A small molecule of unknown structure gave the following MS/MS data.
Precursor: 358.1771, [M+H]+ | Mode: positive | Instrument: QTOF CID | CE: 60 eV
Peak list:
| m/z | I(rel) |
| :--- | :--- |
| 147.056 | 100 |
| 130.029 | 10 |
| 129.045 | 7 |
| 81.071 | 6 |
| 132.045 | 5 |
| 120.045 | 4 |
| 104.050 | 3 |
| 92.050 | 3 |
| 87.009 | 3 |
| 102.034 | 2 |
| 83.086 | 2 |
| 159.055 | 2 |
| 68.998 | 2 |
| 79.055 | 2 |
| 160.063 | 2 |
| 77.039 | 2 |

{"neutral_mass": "357.1689", "precursor_ion": "C19H24N3O4+", "formula": "C19H23N3O4", "rdbe": "10", "groups": "carboxylic acid; amide; benzene ring; pyrimidine", "name": "2-cyclopentyl-2-{ethyl[(4-oxo-3,4-dihydroquinazolin-2-yl)methyl]carbamoyl}acetic acid", "smiles": "O=C(O)C(C(=O)N(CC)Cc1nc2ccccc2c(=O)[nH]1)C1CCCC1"}
